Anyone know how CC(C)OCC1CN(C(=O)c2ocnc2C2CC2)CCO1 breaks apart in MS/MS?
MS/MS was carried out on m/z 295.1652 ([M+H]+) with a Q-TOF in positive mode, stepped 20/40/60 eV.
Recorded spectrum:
strong (>30%): 80.0498 [C5H6N+] 108.0451 [C6H6NO+] 136.0402 [C7H6NO2+] 253.1188 [C12H17N2O4+]
medium (5-30%): 81.0337 [C5H5O+] 100.0766 [C5H10NO+] 109.0289 [C6H5O2+] 144.0663 [C6H10NO3+] 179.0820 [C9H11N2O2+] 180.0661 [C9H10NO3+] 235.1079 [C12H15N2O3+] 295.1660 [C15H23N2O4+]
Collision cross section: 164.9
